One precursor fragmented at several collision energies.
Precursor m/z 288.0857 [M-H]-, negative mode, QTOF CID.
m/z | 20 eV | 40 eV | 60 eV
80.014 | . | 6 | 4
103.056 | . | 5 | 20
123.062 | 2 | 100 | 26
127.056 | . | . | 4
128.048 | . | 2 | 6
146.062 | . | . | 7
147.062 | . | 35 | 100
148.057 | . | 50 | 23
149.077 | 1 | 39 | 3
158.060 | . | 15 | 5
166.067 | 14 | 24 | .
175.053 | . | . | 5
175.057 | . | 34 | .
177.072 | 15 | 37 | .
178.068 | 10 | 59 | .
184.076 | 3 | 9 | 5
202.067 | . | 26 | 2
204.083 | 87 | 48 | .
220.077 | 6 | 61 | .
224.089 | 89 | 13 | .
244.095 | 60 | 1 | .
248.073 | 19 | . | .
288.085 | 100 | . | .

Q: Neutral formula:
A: C13H14F3NO3
Q: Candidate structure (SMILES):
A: Cc1cc(C(=O)NC(CC(F)F)C(=O)O)cc(C)c1F
Q: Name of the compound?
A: 4,4-difluoro-2-[(4-fluoro-3,5-dimethylphenyl)formamido]butanoic acid
